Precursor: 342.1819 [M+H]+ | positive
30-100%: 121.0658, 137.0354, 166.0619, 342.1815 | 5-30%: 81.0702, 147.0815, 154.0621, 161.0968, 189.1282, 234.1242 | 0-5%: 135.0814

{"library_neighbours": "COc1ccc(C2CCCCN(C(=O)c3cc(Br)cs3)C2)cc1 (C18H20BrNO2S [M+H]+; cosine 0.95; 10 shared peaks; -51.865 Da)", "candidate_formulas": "C19H23N3O3 (+2.0 ppm), C13H25F2N3O5 (-4.7 ppm), C19H23F4N (-6.0 ppm), C9H27N9OS2 (-9.9 ppm); 42 CHNOPSFCl formulas within 10 ppm", "formula": "C19H23N3O3", "smiles": "COc1ccc(C2CCCCCN2C(=O)c2ccc(=O)n(C)n2)cc1", "instrument": "Bruker timsTOF Pro 2", "collision_energy": "20 eV", "ccs": "178.1"}
